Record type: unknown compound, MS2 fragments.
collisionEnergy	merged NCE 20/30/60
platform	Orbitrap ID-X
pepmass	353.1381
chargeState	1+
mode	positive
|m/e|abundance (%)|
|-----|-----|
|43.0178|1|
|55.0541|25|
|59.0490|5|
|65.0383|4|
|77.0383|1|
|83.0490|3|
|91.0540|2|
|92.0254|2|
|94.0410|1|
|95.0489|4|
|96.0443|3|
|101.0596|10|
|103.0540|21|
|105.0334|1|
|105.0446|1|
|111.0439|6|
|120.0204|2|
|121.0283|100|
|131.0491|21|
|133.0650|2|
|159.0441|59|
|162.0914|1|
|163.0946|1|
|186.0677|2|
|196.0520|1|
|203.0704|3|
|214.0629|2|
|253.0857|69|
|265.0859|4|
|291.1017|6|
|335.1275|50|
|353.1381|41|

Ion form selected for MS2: [M+H]+. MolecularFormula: C21H20O5. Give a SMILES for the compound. C#CCOc1ccc(C(=O)c2ccc(OCCCCC(=O)O)cc2)cc1.
